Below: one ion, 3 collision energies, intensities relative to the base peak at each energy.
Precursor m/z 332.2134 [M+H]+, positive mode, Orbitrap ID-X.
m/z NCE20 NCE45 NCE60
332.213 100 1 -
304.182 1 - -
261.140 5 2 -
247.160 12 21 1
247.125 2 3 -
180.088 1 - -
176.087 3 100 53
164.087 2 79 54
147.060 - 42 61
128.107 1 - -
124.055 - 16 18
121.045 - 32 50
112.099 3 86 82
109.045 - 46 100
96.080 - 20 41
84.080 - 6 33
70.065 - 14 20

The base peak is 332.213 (C19H27FN3O+) when the collision energy is low and 109.045 (C7H6F+) when it is high.
Formula: C19H26FN3O
Smiles: C1CC1NC(=O)C(c1ccc(F)cc1)N1CCC(N2CCCC2)C1
